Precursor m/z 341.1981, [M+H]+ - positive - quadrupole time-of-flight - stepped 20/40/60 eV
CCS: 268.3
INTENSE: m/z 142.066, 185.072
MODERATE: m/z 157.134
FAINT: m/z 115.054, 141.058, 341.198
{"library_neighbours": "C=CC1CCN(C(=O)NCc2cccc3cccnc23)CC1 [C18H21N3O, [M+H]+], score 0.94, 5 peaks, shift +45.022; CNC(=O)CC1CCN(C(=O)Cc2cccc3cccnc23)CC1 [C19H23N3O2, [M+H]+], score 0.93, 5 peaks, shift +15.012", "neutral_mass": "340.1899", "formula": "C19H24N4O2", "fragments": "185.072 C11H9N2O+; 157.134 C8H17N2O+; 142.066 C10H8N+", "rdbe": "10", "smiles": "O=C(CNC(=O)NCc1cccc2cccnc12)NC1CCCCC1"}
